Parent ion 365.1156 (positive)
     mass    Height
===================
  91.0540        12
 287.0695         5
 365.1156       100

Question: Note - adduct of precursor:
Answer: [M+H]+
Question: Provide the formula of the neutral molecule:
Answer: C20H17ClN4O
Question: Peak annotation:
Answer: 287.0695 C14H12ClN4O+; 91.0540 C7H7+
Question: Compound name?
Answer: 6-benzyl-2-(4-chlorophenyl)-3,4-dimethyl-2,6-dihydro-7H-pyrazolo[3,4-d]pyridazin-7-one
Question: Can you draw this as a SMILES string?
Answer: Cc1nn(Cc2ccccc2)c(=O)c2nn(-c3ccc(Cl)cc3)c(C)c12
Question: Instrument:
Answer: Orbitrap ID-X
Question: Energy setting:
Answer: NCE 20
